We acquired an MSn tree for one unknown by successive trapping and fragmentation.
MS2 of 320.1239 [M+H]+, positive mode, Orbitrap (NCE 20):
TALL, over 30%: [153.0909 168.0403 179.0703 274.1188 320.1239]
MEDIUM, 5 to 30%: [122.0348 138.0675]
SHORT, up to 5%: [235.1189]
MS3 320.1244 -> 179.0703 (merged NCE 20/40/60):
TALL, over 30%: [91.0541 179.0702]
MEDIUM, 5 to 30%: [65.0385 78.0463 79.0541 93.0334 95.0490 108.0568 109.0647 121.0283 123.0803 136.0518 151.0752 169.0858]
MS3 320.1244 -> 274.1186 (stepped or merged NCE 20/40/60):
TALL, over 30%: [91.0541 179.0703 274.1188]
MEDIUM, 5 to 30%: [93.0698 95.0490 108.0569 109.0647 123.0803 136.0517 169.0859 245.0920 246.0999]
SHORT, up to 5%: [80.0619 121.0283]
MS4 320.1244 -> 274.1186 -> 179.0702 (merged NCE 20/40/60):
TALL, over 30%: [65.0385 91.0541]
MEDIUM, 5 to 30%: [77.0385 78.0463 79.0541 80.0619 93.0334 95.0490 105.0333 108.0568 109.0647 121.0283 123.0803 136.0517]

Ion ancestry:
C15H18N3O5+ -(C5H7N3O2)-> C10H11O3+
C15H18N3O5+ -(CH2O2)-> C14H16N3O3+ -(C4H5N3)-> C10H11O3+
What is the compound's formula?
C15H17N3O5
Report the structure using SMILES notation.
COc1cc(C(=O)Nc2cnn(CC(=O)O)c2)cc(OC)c1C
Structure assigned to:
2-[4-(3,5-dimethoxy-4-methylbenzamido)-1H-pyrazol-1-yl]acetic acid
